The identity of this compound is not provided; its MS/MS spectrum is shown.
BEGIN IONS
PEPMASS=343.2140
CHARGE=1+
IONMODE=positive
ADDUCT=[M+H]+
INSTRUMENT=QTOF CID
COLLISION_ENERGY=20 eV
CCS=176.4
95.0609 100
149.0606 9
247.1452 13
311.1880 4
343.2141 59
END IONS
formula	C19H26N4O2
smiles	COCc1ccccc1C(=O)N1CCCN(Cc2cnn(C)c2)CC1
